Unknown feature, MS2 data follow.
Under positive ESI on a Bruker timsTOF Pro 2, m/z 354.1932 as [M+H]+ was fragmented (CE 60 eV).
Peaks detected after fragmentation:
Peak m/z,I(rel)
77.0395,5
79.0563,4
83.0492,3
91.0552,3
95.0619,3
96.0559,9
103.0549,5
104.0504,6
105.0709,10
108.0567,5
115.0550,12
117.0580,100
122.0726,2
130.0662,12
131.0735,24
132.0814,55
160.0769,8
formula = C19H23N5O2
smiles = Cc1nc(C2CC2)ccc1C(=O)NC1CCOCC1Nc1ccncn1
name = 6-cyclopropyl-2-methyl-N-[(3S,4S)-3-[(pyrimidin-4-yl)amino]oxan-4-yl]pyridine-3-carboxamide
